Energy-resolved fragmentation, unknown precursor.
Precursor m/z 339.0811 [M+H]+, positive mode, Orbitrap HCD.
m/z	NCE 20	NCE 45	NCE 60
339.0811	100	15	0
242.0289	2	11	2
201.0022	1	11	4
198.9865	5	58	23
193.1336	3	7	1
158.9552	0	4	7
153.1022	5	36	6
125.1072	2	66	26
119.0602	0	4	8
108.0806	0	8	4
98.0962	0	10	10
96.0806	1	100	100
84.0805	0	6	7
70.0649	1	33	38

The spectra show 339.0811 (C14H20BrN4O+) as the strongest signal at low energy, with 96.0806 (C6H10N+) taking its place at high energy.
fragments: 242.0289 C9H13BrN3+, 201.0022 C7H10BrN2+, 198.9865 C7H8BrN2+, 153.1022 C8H13N2O+, 125.1072 C7H13N2+, 96.0806 C6H10N+, 70.0649 C4H8N+
formula: C14H19BrN4O
name: 3-{3-[(4-bromo-1H-pyrazol-1-yl)methyl]azetidin-1-yl}-1-cyclopropylpyrrolidin-2-one
smiles: O=C1C(N2CC(Cn3cc(Br)cn3)C2)CCN1C1CC1
